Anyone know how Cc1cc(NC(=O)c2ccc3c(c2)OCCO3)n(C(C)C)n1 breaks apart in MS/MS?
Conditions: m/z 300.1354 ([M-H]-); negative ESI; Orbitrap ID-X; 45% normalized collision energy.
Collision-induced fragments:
{300.1342; 0.69 "C16H18N3O3-" | 272.1031; 0.83 "C14H14N3O3-" | 258.0872; 1.00 "C13H12N3O3-" | 230.0560; 0.50 "C11H8N3O3-" | 229.0487; 0.18 "C11H7N3O3-" | 122.0352; 0.34 "C5H4N3O-" | 107.0131; 0.40 "C6H3O2-" | 105.0213; 0.56 "C6H3NO-" | 81.0451; 0.21 "C4H5N2-" | 81.0340; 0.15 "C5H5O-"}
